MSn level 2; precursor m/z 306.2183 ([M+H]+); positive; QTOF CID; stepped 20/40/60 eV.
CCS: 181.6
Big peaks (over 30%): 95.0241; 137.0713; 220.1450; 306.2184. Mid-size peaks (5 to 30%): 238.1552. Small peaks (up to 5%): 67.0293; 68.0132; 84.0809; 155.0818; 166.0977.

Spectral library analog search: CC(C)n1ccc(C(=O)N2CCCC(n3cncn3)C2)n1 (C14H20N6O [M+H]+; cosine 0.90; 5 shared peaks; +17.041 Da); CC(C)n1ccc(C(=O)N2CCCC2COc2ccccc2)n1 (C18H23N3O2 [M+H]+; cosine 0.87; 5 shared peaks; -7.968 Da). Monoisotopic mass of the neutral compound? 305.2103. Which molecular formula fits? C17H27N3O2. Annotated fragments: 220.1450 C12H18N3O+, 137.0713 C7H9N2O+, 95.0241 C4H3N2O+. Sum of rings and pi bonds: 6. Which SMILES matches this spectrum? CC(C)n1cnc(C(=O)N2CCC(OC3CCCC3)CC2)c1.
